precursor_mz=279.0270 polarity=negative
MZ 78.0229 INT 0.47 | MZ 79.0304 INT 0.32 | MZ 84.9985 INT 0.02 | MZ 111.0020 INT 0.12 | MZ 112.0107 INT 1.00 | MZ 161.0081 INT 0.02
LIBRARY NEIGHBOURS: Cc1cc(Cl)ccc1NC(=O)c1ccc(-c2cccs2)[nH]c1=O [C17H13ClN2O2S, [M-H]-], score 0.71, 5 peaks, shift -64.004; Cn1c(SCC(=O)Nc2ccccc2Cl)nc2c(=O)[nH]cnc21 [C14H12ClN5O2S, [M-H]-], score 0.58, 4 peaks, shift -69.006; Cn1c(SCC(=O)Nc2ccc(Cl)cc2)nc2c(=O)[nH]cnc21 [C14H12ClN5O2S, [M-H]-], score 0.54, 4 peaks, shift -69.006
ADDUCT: [M-H]-
NEUTRAL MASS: 280.0340
CANDIDATE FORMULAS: C12H12N2O2S2 (+0.9 ppm), C11H8N2O7 (+4.0 ppm), C8H13Cl2F3N2O (-5.1 ppm), C7H14ClFO8 (-6.6 ppm); 59 CHNOPSFCl formulas within 10 ppm
FORMULA: C12H12N2O2S2
FRAGMENTS: 112.0107 C4H4N2S-, 111.0020 C4H3N2S-
NAME: 4-methanesulfinyl-N-(5-methyl-1,3-thiazol-2-yl)benzamide
SMILES: Cc1cnc(NC(=O)c2ccc(S(C)=O)cc2)s1
INSTRUMENT: Bruker timsTOF Pro 2
COLLISION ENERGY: 60 eV
CCS: 165.9
